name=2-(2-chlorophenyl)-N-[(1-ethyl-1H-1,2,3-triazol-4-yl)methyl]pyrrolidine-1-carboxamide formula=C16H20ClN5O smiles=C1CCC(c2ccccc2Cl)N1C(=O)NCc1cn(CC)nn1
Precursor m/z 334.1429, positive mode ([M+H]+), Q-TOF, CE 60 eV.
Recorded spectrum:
180.0582 / 10 C10H11ClN+
165.0478 / 16 C10H10Cl+
130.0783 / 100 C10H10+
129.0706 / 79 C10H9+
128.0627 / 33 C10H8+
127.0548 / 12 C10H7+
125.0159 / 81 C7H6Cl+
115.0548 / 33 C9H7+
